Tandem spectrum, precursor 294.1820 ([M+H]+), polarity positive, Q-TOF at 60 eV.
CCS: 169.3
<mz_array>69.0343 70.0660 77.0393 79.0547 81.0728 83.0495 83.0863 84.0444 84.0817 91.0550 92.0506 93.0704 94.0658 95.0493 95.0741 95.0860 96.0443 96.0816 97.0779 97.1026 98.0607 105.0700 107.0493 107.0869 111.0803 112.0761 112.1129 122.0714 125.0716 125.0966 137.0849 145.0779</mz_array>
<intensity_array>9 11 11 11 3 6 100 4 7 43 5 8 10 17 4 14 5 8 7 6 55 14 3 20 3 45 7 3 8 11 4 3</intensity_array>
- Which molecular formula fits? C15H23N3O3
- Assign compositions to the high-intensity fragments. 112.0761 C6H10NO+; 107.0869 C8H11+; 98.0607 C5H8NO+; 91.0550 C7H7+; 83.0863 C6H11+
- Connectivity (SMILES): CC(C)CC1(C)CC(=O)N(Cc2noc(C(C)C)n2)C1=O
